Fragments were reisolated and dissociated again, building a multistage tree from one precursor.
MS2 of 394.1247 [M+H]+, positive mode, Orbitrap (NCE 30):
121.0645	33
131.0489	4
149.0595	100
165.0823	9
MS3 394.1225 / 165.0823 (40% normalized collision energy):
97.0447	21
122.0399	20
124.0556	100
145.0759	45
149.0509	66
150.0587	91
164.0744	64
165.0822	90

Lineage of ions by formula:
C18H21FN3O4S+, minus C9H11NO4S gives C9H10FN2+
Top-ranked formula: C18H20FN3O4S
2D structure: C(=O)(NCCN1c2cc(F)ccc2N(C)S1(=O)=O)c1ccccc1OCC
